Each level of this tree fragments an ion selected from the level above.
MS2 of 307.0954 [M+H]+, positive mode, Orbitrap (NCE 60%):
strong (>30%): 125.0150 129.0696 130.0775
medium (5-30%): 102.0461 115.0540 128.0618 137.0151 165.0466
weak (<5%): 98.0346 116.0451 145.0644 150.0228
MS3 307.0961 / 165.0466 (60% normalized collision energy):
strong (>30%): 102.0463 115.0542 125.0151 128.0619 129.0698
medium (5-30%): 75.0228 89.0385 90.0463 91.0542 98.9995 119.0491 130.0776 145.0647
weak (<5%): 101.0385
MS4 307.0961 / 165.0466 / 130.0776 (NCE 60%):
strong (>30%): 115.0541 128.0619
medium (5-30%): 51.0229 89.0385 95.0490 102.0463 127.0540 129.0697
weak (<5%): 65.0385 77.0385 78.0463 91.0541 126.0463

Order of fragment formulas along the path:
C14H16ClN4O2+, minus C4H6N4O2 gives C10H10Cl+, minus Cl gives C10H10+
Based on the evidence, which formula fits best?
C14H15ClN4O2
Molecular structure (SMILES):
O=C(NCc1n[nH]c(=O)[nH]1)C1(c2cccc(Cl)c2)CCC1
